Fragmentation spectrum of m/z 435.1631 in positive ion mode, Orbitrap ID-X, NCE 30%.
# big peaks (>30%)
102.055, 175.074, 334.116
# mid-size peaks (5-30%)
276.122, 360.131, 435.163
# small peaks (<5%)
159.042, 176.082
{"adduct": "[M+H]+", "candidate_formulas": "C27H22N4S (-1.6 ppm), C21H21F3N4O3 (-1.7 ppm), C14H26F3N4O6P (+3.7 ppm), C17H31N4O3PS2 (-3.9 ppm), C24H23FN4OS (-4.2 ppm); 110 CHNOPSFCl formulas within 5 ppm", "formula": "C21H21F3N4O3", "smiles": "C(CNC(=O)CO)n1c(=O)c(C)nc2ccc(NCc3cccc(C(F)(F)F)c3)cc21"}
